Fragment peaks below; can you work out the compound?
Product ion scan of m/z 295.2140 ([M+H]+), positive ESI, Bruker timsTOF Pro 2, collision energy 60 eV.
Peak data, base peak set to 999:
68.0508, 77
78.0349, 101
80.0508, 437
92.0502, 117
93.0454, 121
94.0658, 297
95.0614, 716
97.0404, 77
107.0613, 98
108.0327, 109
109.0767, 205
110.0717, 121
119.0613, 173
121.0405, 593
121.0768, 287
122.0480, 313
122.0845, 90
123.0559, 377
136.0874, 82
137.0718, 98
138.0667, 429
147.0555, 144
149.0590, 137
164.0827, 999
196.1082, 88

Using [M+H]+, the arithmetic 295.2140 - 1.0073 gives 294.2067 Da for M.
With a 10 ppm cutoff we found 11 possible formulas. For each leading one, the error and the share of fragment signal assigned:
C12H27FN4O3 0.0 ppm, 7%
C15H26N4O2 +3.9 ppm, 98%
C10H27ClN8 +6.8 ppm, 50%
C8H23FN10O +9.1 ppm, 20%
C20H26N2 -9.8 ppm, 43%
Peak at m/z 97.0404: consistent with C4H5N2O+ from C15H26N4O2, impossible for C10H27ClN8.
C15H26N4O2 is favoured by the fragmentation data (+3.9 ppm; RDBE 5).
My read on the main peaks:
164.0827 C8H10N3O+, loss of C7H17NO
138.0667 C6H8N3O+, loss of C9H19NO
121.0405 C6H5N2O+, loss of C9H22N2O
95.0614 C5H7N2+, loss of C10H20N2O2
80.0508 C5H6N+, loss of C10H21N3O2
Formula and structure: C15H26N4O2; COCCn1nc(C)c(NC(=O)NC2CCCCC2)c1C
